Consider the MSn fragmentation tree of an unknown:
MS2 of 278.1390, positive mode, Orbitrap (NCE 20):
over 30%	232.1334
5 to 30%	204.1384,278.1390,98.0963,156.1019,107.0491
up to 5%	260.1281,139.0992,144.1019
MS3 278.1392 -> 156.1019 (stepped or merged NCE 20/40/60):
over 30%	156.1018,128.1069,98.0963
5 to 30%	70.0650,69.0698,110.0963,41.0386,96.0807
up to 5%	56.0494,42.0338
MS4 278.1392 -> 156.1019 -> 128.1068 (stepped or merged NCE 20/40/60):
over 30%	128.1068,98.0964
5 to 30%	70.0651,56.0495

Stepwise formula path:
C15H20NO4+ -(C7H6O2)-> C8H14NO2+ -(CO)-> C7H14NO+
ADDUCT	[M+H]+
FORMULA	C15H19NO4
SMILES	O=C(COc1ccccc1)N1CCCC(C)C1C(=O)O
